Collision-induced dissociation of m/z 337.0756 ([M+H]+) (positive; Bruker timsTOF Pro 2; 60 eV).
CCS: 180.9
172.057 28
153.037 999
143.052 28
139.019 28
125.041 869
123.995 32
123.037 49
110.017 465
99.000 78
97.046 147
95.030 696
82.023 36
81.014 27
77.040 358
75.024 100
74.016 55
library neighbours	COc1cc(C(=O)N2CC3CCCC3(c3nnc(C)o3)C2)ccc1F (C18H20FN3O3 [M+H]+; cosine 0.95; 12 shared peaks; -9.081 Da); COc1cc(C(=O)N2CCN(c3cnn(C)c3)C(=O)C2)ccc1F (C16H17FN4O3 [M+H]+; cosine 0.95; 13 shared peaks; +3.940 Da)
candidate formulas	C16H14ClFN2O3 (+1.9 ppm), C24H13Cl (-6.7 ppm), C9H19ClF2N4OS2 (+7.8 ppm), C20H14FO2P (-9.6 ppm), C12H10ClFN8O (+9.9 ppm); 108 CHNOPSFCl formulas within 10 ppm
formula	C16H14ClFN2O3
fragments	125.041 C7H6FO+; 123.995 C6H3ClN+; 97.046 C6H6F+; 95.030 C6H4F+; 82.023 C5H3F+
smiles	CNC(=O)c1cc(NC(=O)c2ccc(F)c(OC)c2)ccc1Cl
name	2-chloro-5-(4-fluoro-3-methoxybenzamido)-N-methylbenzamide
